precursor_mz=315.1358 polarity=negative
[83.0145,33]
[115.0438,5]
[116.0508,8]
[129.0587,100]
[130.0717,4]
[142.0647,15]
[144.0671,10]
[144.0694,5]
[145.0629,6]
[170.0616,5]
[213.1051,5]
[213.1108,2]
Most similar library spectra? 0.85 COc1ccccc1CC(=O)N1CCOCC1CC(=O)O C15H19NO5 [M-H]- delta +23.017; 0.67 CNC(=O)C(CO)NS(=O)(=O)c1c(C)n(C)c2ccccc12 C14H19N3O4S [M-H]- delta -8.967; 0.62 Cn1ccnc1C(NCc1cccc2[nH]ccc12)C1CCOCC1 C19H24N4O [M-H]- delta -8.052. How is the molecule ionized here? [M-H]-. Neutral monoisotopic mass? 316.1423. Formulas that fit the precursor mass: C18H16N6 (-1.8 ppm), C8H22FN6O4P (+2.1 ppm), C17H20N2O4 (+2.4 ppm), C17H20F4O (-6.2 ppm), C11H25ClN2O6 (+9.4 ppm); 46 CHNOPSFCl formulas within 10 ppm. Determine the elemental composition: C17H20N2O4. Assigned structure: O=C(O)CC1COCCN1C(=O)CCc1ccc2[nH]ccc2c1. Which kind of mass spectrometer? Bruker timsTOF Pro 2. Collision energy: 60 eV. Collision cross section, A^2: 171.7.
